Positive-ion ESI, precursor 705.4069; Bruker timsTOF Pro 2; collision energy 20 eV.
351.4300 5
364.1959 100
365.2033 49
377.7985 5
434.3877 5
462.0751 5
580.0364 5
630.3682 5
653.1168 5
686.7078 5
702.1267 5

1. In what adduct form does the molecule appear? [2M+Na]+
2. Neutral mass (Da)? 341.2103
3. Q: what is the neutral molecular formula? C20H27N3O2
